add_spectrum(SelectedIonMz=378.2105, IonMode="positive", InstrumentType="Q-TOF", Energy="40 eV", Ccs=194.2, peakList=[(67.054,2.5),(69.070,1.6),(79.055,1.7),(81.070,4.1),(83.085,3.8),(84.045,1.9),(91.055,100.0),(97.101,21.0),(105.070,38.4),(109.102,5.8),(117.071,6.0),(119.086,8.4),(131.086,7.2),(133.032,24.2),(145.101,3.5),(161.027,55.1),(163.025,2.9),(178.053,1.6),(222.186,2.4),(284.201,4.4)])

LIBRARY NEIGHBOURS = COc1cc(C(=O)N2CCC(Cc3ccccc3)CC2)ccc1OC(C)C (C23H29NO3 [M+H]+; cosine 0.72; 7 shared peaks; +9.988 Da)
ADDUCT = [M+H]+
NEUTRAL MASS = 377.2025
FORMULA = C21H31NO3S
FRAGMENTS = 161.027 C6H9O3S+, 105.070 C8H9+, 91.055 C7H7+
NAME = N-(1-cyclohexyl-3-phenylpropan-2-yl)-2-(1,1-dioxo-1lambda6-thiolan-3-yl)acetamide
SMILES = O=C(CC1CCS(=O)(=O)C1)NC(Cc1ccccc1)CC1CCCCC1
